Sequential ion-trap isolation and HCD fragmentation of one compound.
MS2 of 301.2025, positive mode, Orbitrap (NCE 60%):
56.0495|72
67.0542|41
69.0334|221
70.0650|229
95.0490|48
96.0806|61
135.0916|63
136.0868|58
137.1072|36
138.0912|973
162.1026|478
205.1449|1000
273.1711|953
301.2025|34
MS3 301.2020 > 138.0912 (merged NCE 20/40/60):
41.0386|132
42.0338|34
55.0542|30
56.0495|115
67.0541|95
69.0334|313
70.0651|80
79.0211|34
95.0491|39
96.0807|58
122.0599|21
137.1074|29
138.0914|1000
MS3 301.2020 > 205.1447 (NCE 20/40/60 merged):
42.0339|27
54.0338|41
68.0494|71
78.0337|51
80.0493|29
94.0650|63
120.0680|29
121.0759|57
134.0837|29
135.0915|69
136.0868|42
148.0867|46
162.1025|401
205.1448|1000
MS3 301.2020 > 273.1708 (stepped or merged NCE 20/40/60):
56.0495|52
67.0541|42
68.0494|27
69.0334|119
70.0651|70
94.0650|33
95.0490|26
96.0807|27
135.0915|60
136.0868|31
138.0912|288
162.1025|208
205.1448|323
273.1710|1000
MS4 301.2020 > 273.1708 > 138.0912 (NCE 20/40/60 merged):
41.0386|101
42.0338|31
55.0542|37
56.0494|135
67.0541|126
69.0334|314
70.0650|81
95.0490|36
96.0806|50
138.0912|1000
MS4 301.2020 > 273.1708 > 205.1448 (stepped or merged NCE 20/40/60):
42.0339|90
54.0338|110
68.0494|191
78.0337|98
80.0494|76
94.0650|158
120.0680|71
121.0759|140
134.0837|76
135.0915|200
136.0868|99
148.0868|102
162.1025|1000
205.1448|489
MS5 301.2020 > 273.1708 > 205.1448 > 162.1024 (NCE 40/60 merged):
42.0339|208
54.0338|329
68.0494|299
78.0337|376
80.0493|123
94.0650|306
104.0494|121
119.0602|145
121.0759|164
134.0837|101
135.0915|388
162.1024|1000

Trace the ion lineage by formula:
C17H25N4O+ -(C9H13N3)-> C8H12NO+
C17H25N4O+ -(C6H8O)-> C11H17N4+
C17H25N4O+ -(C2H4)-> C15H21N4O+ -(C7H9N3)-> C8H12NO+
C17H25N4O+ -(C2H4)-> C15H21N4O+ -(C4H4O)-> C11H17N4+ -(C2H5N)-> C9H12N3+
Adduct: [M+H]+
Formula: C17H24N4O
Smiles: Cc1nc(C2CCC2)cc(N2CCN(C(=O)C3CC3)CC2)n1
